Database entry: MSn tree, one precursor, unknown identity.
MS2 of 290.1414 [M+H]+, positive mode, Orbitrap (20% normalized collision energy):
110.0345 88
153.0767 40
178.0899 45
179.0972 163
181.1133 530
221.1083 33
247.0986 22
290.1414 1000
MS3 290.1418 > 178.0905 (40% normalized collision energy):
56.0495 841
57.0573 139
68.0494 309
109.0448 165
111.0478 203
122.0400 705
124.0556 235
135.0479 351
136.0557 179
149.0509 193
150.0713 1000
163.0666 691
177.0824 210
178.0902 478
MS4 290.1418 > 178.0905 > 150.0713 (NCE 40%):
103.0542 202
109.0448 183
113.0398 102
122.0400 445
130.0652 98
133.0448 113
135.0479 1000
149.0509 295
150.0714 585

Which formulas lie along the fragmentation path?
C14H17FN5O+ -(C4H6N3O)-> C10H11FN2+ -(CH2N)-> C9H9FN+
formula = C14H16FN5O
smiles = O=C(Cn1cncn1)N1CCN(c2ccccc2F)CC1
